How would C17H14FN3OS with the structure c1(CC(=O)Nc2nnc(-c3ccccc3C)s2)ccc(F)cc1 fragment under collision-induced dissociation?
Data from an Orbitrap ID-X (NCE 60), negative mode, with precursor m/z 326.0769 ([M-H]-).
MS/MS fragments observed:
41.014; 0.19
57.975; 0.56
68.001; 0.03
72.986; 0.11
135.025; 0.38
177.047; 1.00
190.045; 0.02
